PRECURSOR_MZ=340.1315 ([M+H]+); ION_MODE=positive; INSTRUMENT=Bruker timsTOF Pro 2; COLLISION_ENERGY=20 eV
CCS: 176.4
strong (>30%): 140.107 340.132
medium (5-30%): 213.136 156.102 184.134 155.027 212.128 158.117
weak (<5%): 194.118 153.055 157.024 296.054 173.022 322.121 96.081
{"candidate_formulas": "C17H22ClNO4 (+1.4 ppm), C10H19ClF5N5 (-2.0 ppm), C15H24ClF2NOS (+2.1 ppm), C8H21ClF3N7S (+6.6 ppm), C13H18ClN7O2 (+9.4 ppm); 59 CHNOPSFCl formulas within 10 ppm", "formula": "C17H22ClNO4", "smiles": "CC(Oc1ccccc1Cl)C(=O)N1CCCC(CCC(=O)O)C1"}
